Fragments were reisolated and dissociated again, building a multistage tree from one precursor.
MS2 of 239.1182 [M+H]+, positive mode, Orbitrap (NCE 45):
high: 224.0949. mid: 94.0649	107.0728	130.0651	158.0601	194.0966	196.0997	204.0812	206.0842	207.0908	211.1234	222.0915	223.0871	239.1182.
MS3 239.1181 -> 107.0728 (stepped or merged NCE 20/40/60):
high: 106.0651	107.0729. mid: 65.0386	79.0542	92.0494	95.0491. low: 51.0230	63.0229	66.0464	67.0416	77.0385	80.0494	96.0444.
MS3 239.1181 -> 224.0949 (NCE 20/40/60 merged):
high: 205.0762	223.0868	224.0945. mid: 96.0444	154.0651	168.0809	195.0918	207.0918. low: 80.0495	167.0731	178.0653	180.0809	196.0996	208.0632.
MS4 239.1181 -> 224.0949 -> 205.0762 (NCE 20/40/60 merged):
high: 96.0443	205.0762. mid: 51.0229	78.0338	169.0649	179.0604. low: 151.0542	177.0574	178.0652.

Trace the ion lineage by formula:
C15H15N2O+ -(C8H6NO)-> C7H9N+
C15H15N2O+ -(CH3)-> C14H12N2O+ -(H3O)-> C14H9N2+
- Determine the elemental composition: C15H14N2O
- Putative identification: Semaxanib
- Enter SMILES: Cc1cc(C)c(C=C2C(=O)Nc3ccccc32)[nH]1
